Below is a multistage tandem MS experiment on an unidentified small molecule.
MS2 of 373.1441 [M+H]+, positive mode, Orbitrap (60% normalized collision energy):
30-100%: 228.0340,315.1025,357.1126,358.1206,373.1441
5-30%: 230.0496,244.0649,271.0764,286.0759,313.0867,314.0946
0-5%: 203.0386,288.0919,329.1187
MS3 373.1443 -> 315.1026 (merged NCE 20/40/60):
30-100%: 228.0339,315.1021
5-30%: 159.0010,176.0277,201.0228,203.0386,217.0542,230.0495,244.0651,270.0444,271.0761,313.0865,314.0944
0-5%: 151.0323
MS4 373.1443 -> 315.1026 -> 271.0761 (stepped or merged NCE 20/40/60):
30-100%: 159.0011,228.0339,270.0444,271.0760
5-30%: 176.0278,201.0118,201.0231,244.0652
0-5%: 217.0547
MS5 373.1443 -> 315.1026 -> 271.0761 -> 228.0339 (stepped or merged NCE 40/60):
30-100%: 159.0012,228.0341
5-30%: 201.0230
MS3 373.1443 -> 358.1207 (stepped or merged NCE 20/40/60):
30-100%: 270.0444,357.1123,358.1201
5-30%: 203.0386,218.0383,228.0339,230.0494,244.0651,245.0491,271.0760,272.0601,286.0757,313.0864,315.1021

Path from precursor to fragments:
C17H21N6O2S+ -(C3H6O)-> C14H15N6OS+ -(C2H4O)-> C12H11N6S+ -(C2H5N)-> C10H6N5S+
C17H21N6O2S+ -(CH3)-> C16H18N6O2S+
formula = C17H20N6O2S
smiles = CC(C)(O)c1cc2nc(-c3cnc(N)nc3)nc(N3CCOCC3)c2s1
